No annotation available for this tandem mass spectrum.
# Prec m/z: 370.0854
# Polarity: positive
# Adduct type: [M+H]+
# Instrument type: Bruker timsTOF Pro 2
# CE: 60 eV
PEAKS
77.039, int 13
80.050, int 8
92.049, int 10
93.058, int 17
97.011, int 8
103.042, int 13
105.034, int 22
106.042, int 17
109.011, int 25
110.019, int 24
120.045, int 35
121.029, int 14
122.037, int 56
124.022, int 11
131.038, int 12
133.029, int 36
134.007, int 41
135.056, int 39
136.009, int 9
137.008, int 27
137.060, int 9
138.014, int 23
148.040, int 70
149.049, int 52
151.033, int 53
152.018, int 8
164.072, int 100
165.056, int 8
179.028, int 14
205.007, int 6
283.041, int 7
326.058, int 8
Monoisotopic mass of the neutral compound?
369.0783
Parent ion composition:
C18H16N3O4S+
How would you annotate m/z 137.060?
C8H9O2+
Indicative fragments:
77.039 = phenyl
Deduce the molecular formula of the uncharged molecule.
C18H15N3O4S
Structure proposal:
COc1ccc(-c2nc3sc(=Cc4ccc(C)o4)c(=O)n3n2)cc1OC
